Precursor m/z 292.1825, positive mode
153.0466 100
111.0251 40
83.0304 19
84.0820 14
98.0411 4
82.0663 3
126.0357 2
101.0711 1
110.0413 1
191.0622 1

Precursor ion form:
[M+H]+
What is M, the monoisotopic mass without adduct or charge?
291.1747
Best-fit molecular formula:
C16H22FN3O
Determine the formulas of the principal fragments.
153.0466 C7H6FN2O+, 84.0820 C5H10N+
What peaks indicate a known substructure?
84.0820 = tetrahydropyridinium (piperidine type)
What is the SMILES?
CC(C)(C)N1CCC(Nc2nc3cc(F)ccc3o2)CC1
Instrument:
Bruker timsTOF Pro 2
Energy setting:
60 eV
Collision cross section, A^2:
165.3
